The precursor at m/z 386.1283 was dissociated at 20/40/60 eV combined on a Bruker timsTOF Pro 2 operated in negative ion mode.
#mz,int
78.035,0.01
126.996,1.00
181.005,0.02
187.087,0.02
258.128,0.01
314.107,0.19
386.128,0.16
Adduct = [M-H]-
Formula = C20H22ClN3O3
Fragments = 314.107 C17H17ClN3O-, 126.996 C6H4ClO-
Groups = amide; benzene ring; pyridine; piperidine; aryl chloride
Smiles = c1(C(=O)N2CCC(NC(=O)C(C)Oc3ccccc3Cl)CC2)ccncc1
